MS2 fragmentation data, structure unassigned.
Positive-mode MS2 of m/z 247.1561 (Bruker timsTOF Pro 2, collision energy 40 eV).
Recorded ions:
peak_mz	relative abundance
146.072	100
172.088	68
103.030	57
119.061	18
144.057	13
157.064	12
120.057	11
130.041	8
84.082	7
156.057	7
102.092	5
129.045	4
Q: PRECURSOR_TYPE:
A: [M+H]+
Q: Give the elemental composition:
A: C13H18N4O
Q: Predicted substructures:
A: alcohol, tertiary amine, aniline nitrogen, nitrile, pyridine, piperazine
Q: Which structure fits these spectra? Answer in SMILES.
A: c1nc(N2CCN(CC(C)O)CC2)ccc1C#N
